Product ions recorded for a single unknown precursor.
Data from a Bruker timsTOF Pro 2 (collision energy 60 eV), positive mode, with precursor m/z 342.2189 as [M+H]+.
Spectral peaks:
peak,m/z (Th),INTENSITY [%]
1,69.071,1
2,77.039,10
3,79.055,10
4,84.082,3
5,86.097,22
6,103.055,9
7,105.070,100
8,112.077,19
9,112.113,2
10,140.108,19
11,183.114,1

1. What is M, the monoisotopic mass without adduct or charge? 341.2103
2. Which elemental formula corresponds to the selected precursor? C20H28N3O2+
3. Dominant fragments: 140.108 C8H14NO+, 112.077 C6H10NO+, 105.070 C8H9+, 86.097 C5H12N+, 79.055 C6H7+
4. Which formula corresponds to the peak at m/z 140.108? C8H14NO+
5. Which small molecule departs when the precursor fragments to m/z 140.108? C12H14N2O
6. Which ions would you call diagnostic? 84.082 = tetrahydropyridinium (piperidine type), 77.039 = phenyl
7. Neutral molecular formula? C20H27N3O2
8. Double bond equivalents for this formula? 9
9. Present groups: amide, urea, benzene ring, piperidine, alkyne
10. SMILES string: C#CCN(Cc1ccc(C)cc1)C(=O)NCCC(=O)N1CCCCC1
11. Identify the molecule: 3-[(4-methylphenyl)methyl]-1-[3-oxo-3-(piperidin-1-yl)propyl]-3-(prop-2-yn-1-yl)urea
